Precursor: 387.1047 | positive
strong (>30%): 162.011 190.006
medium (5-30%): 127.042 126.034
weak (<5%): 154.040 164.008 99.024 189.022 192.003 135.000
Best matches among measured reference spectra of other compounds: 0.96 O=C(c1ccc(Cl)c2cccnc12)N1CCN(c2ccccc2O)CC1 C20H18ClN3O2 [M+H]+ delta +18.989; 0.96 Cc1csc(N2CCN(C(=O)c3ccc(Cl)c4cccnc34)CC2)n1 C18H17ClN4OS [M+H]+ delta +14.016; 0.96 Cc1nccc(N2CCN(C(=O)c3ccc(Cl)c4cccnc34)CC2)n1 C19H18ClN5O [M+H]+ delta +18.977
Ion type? [M+H]+
Mass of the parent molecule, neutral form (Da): 386.0968
Which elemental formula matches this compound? C19H19ClN4OS
Identify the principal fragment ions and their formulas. 190.006 C10H5ClNO+, 127.042 C9H5N+, 126.034 C9H4N+
Which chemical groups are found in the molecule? amide; benzene ring; pyridine; piperazine; thiazole; aryl chloride
Compound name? 5-chloro-8-[4-(4,5-dimethyl-1,3-thiazol-2-yl)piperazine-1-carbonyl]quinoline
Structure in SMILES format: Cc1nc(N2CCN(C(=O)c3ccc(Cl)c4cccnc34)CC2)sc1C
MS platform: Bruker timsTOF Pro 2
Which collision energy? 60 eV
CCS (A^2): 182.7
